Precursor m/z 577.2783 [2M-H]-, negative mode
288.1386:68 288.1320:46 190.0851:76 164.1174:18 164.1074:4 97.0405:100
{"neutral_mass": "289.1426", "formula": "C15H19N3O3", "precursor_ion": "C30H37N6O6-", "smiles": "Cc1cc(NC(=O)NC(C)CCc2ccc(O)cc2)on1", "name": "1-[4-(4-hydroxyphenyl)butan-2-yl]-3-(3-methyl-1,2-oxazol-5-yl)urea", "instrument": "Bruker timsTOF Pro 2", "collision_energy": "40 eV", "ccs": "225.9"}
